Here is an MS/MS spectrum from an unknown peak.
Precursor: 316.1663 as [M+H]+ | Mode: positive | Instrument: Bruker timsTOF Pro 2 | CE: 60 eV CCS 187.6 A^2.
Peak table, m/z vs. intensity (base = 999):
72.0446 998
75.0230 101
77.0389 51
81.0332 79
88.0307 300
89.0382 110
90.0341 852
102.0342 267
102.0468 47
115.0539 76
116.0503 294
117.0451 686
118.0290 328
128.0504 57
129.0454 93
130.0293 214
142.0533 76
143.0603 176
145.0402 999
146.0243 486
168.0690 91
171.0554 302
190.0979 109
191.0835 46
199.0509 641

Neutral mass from [M+H]+: 316.1663 - 1.0073 = 315.1590 Da.
Of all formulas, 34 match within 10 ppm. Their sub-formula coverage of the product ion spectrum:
C10H21N9OS +0.1 ppm, 71%
C17H21N3O3 +2.3 ppm, 98%
C10H18FN9O2 +7.2 ppm, 69%
For C17H21N3O3, m/z 168.0690 corresponds to C11H8N2+; C10H21N9OS offers no such fragment.
C17H21N3O3 accounts for the largest share of fragment intensity and is selected (+2.3 ppm, RDBE 9).
Assign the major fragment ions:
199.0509 C11H7N2O2+, loss of C6H15NO
171.0554 C10H7N2O+, loss of C7H15NO2
145.0402 C8H5N2O+, loss of C9H17NO2
117.0451 C7H5N2+, loss of C10H17NO3
72.0446 C3H6NO+, loss of C14H16N2O2
Parts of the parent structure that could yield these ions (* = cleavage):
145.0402 *c1cccc(-c2noc(*)n2)c1
72.0446 *C(=O)N(C)C
The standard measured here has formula C17H21N3O3 and structure CCOC1CC(c2nc(-c3cccc(C(=O)N(C)C)c3)no2)C1.
